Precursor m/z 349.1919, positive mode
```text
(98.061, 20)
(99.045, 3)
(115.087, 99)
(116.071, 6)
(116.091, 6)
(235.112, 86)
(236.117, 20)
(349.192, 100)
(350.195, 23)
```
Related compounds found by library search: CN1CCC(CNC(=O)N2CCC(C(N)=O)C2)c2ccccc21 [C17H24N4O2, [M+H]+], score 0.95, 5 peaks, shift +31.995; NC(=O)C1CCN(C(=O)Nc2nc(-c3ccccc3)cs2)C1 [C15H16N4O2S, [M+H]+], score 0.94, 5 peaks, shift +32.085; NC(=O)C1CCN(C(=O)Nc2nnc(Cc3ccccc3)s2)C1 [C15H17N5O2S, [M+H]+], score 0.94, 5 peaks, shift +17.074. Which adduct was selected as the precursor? [M+H]+. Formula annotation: C22H24N2O2. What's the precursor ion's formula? C22H25N2O2+. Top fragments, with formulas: 235.112 C17H15O+, 115.087 C5H11N2O+, 98.061 C5H8NO+. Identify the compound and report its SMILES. O=C1CCC(NC(=O)CCCc2ccc3c(c2)-c2ccccc2C3)CN1. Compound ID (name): 4-(9H-fluoren-3-yl)-N-(6-oxopiperidin-3-yl)butanamide. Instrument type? Bruker timsTOF Pro 2. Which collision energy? 20 eV. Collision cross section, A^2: 174.9.
